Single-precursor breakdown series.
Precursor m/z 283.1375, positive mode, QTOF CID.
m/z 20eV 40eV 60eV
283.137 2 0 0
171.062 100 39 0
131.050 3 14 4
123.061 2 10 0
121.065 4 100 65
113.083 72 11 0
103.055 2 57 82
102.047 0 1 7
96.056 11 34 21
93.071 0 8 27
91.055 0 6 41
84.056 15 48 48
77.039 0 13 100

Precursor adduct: [M+H]+. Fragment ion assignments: 171.062 C9H9F2O+, 131.050 C9H7O+, 121.065 C8H9O+, 113.083 C4H9N4+, 84.056 C3H6N3+. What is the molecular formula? C13H16F2N4O. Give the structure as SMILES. c1c(OC(F)F)cccc1C(C)NCc1ncnn1C.
